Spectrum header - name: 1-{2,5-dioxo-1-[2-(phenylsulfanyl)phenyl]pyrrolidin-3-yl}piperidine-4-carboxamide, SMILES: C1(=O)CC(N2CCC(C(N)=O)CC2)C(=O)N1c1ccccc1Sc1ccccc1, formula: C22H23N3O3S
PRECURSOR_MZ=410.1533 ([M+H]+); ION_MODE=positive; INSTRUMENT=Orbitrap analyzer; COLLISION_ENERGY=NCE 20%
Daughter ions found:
# 质荷比;相对强度
181.097;16
365.131;7
393.127;100
410.153;43
